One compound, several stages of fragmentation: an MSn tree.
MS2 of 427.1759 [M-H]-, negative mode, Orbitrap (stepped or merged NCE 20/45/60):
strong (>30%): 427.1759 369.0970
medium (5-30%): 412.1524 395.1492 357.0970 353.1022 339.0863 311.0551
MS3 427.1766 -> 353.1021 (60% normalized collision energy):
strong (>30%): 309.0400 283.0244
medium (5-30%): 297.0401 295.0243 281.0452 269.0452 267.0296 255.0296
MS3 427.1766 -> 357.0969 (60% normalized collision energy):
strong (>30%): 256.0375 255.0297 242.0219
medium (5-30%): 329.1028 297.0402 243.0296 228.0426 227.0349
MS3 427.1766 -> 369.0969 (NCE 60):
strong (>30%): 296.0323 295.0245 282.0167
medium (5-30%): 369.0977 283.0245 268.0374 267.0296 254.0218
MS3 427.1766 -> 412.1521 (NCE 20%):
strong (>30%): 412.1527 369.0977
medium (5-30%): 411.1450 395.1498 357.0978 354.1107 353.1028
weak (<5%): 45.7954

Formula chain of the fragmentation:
C24H27O7- -(C4H10O)-> C20H17O6-
C24H27O7- -(C5H10)-> C19H17O7-
C24H27O7- -(C4H10)-> C20H17O7-
C24H27O7- -(CH3)-> C23H24O7-
Which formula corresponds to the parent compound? C24H28O7
What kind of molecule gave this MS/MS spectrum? Organoheterocyclic compounds > Benzopyrans
Identify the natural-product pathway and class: Shikimates and Phenylpropanoids / Xanthones / Plant xanthones
Assigned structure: COc1c(O)cc2oc3cc(O)c(CCC(C)(C)O)c(O)c3c(=O)c2c1CC=C(C)C
Compound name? Cratoxylone
